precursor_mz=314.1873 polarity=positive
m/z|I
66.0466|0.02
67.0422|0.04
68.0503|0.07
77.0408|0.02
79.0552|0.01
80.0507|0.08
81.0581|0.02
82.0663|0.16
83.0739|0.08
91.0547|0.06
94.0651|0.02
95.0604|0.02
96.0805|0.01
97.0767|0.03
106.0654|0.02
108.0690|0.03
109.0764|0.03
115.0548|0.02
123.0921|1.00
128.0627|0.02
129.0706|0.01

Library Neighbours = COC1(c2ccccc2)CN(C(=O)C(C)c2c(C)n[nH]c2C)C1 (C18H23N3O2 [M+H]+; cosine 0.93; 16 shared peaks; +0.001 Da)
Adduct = [M+H]+
Candidate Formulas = C16H28NO3P (-2.1 ppm), C10H25ClFN7O (+2.3 ppm), C18H23N3O2 (+3.2 ppm); 26 CHNOPSFCl formulas within 10 ppm
Formula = C18H23N3O2
Smiles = Cc1n[nH]c(C)c1C(C)C(=O)N1CC(CO)(c2ccccc2)C1
Instrument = Bruker timsTOF Pro 2
Collision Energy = 60 eV
Ccs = 185.0
